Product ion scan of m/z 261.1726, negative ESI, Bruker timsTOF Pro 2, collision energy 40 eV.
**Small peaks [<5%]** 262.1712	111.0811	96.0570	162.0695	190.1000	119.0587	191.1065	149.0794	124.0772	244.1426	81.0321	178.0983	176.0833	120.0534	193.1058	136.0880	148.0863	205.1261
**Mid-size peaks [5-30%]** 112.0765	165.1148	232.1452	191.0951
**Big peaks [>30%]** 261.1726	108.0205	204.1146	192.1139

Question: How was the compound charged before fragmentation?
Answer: [M-H]-
Question: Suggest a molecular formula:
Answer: C14H22N4O
Question: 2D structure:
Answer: O=C(Nc1c[nH]nc1C1CCCNC1)C1CCCC1
Question: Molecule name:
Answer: N-[3-(piperidin-3-yl)-1H-pyrazol-4-yl]cyclopentanecarboxamide
